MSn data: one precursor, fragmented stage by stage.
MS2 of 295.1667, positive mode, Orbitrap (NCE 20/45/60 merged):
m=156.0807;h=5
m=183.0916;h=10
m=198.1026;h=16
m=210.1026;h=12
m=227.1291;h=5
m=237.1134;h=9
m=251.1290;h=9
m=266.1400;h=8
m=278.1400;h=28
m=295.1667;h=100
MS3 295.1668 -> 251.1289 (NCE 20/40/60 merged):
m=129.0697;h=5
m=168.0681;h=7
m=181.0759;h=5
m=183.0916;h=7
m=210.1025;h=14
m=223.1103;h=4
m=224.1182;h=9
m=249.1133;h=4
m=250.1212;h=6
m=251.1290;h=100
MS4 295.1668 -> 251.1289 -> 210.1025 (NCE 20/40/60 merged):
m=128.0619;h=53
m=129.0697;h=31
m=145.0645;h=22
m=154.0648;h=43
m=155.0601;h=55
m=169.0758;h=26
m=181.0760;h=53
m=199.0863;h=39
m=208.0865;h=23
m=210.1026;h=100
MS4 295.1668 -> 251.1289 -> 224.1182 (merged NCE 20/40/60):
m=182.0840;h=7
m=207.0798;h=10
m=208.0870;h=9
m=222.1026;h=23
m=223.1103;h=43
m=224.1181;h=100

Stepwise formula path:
C16H19N6+ -(CH4N2)-> C15H15N4+ -(C2H3N)-> C13H12N3+
C16H19N6+ -(CH4N2)-> C15H15N4+ -(CHN)-> C14H14N3+
adduct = [M+H]+
formula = C16H18N6
smiles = Cc1cc(-c2ccnc(Nc3cnn(C)c3)n2)ccc1CN
